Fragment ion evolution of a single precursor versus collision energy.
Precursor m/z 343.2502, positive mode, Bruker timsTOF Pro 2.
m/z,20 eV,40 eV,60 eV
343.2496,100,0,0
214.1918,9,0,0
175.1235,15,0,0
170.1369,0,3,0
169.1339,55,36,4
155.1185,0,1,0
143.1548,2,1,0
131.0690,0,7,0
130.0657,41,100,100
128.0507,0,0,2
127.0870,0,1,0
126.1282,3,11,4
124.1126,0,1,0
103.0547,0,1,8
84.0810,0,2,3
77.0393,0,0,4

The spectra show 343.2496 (C20H31N4O+) as the strongest signal at low energy, with 130.0657 (C9H8N+) taking its place at high energy.
Q: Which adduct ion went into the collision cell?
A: [M+H]+
Q: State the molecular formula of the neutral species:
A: C20H30N4O
Q: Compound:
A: 3-ethyl-3-[(1H-indol-5-yl)methyl]-1-(1-propylpiperidin-4-yl)urea
Q: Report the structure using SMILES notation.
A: CCCN1CCC(NC(=O)N(CC)Cc2ccc3[nH]ccc3c2)CC1
